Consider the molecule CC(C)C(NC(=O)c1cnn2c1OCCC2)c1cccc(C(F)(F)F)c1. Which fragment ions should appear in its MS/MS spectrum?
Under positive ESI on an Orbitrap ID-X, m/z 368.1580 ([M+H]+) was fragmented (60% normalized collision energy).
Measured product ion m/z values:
W, 0-5%: 97.039,109.044,125.071,140.045,153.051,168.077,173.057
M, 5-30%: 111.019,151.050
S, 30-100%: 123.019,159.041
